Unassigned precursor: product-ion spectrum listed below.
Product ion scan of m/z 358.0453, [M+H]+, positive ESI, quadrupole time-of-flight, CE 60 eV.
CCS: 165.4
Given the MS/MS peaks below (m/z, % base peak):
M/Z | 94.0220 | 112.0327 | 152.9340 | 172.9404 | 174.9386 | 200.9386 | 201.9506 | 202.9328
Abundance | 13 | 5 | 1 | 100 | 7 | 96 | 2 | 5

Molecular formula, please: C15H17BrFNO3
What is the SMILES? O=C(O)CCC1CCCN(C(=O)c2cc(F)ccc2Br)C1
